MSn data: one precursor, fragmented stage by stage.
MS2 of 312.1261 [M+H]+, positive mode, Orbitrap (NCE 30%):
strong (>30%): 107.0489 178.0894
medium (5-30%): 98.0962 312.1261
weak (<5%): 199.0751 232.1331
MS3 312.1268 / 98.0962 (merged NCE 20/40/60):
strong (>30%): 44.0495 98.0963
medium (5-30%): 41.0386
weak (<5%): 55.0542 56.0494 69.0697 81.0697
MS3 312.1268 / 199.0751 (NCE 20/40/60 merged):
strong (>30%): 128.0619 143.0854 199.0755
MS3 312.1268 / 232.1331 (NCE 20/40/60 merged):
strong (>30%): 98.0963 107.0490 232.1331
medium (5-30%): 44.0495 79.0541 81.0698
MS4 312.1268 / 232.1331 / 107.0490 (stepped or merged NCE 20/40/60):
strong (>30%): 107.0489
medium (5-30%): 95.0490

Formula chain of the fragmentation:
C15H22NO4S+, minus C9H10O4S gives C6H12N+
C15H22NO4S+, minus C2H11NO2S gives C13H11O2+
C15H22NO4S+, minus CH4O2S gives C14H18NO2+, minus C7H11NO gives C7H7O+
formula	C15H21NO4S
smiles	CS(=O)(=O)C1CCCN(C(=O)Cc2ccc(O)cc2)CC1
